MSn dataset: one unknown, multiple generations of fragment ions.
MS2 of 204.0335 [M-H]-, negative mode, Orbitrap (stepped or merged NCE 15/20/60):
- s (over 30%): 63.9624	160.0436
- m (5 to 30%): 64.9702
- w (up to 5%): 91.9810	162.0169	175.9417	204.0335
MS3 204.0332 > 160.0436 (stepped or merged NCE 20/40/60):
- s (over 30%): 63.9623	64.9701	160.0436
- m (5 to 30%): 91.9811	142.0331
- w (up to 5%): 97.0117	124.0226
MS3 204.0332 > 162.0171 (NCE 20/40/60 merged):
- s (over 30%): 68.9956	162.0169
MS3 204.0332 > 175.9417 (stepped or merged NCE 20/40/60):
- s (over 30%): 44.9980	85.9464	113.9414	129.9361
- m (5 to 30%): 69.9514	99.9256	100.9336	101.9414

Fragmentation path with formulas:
C7H10NO4S- -(CO2)-> C6H10NO2S-
formula: C7H11NO4S
smiles: O=C(O)C1C2CCCN(C2)S1(=O)=O
